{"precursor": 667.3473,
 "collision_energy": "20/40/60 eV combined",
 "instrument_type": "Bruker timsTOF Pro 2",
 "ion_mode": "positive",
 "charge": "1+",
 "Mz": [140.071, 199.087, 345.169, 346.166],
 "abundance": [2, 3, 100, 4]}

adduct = [2M+Na]+
neutral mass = 322.1794
formula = C19H22N4O
smiles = CCn1c(C(C)NCC(=O)Nc2ccccc2)nc2ccccc21
